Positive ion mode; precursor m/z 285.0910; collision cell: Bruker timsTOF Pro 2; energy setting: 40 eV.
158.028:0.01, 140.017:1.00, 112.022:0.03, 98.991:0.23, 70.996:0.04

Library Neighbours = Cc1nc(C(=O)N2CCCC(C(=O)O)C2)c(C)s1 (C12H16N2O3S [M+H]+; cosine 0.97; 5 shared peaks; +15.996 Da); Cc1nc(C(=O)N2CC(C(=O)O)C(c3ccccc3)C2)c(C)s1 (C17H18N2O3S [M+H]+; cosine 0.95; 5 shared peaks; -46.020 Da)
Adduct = [M+H]+
Formula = C12H16N2O4S
Fragments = 140.017 C6H6NOS+; 112.022 C5H6NS+
Smiles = Cc1nc(C(=O)N2CCOC(CC(=O)O)C2)c(C)s1
Name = 2-[4-(2,5-dimethyl-1,3-thiazole-4-carbonyl)morpholin-2-yl]acetic acid
